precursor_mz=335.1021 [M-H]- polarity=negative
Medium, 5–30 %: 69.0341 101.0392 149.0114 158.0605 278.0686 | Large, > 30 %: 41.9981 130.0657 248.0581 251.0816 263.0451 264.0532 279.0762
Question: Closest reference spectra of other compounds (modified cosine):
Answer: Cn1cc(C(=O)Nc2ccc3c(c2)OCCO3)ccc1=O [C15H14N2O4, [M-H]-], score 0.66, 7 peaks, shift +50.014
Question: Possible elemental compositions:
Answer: C8H17F4N6O2P (+2.1 ppm), C14H17ClN6O2 (-2.3 ppm), C9H14F2N8O4 (-3.7 ppm), C19H16N2O4 (-4.9 ppm); 44 CHNOPSFCl formulas within 5 ppm
Question: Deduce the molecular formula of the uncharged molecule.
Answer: C19H16N2O4
Question: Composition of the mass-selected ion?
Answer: C19H15N2O4-
Question: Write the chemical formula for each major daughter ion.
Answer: 264.0532 C15H8N2O3-; 263.0451 C15H7N2O3-; 251.0816 C15H11N2O2-; 130.0657 C9H8N-; 41.9981 CNO-
Question: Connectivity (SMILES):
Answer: Cn1cc(C(=O)Nc2ccc3c(c2)OCCO3)c2ccccc2c1=O
Question: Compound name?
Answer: CeMMEC1
Question: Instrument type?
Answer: Orbitrap ID-X
Question: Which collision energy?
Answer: NCE 60%
